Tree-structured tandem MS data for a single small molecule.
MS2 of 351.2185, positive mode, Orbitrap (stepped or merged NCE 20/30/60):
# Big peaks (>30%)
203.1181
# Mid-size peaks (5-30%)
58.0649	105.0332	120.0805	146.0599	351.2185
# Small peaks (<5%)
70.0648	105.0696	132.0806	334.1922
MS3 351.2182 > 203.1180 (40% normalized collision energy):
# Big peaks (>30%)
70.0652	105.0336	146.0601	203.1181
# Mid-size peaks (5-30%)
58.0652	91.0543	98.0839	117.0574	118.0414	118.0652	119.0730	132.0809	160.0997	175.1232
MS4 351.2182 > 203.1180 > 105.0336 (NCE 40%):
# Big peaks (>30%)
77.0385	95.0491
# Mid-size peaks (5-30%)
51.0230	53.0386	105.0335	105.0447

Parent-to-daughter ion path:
C21H27N4O+ -(C9H12N2)-> C12H15N2O+ -(C5H10N2)-> C7H5O+
Adduct: [M+H]+
Formula: C21H26N4O
Smiles: c1cc(C(=O)Nc2ccc(C3CC3N)cc2)ccc1N1CCN(C)CC1
